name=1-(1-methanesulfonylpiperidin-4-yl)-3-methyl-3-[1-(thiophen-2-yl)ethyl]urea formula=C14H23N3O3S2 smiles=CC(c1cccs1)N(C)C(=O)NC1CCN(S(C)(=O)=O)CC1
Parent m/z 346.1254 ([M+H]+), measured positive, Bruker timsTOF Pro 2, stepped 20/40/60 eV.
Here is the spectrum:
67.055 4 C5H7+
77.039 7
84.081 4 C5H10N+
111.027 100 C6H7S+
113.023 5
162.059 7 C6H12NO2S+
179.086 8
262.122 11 C10H20N3O3S+
CCS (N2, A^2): 173.6
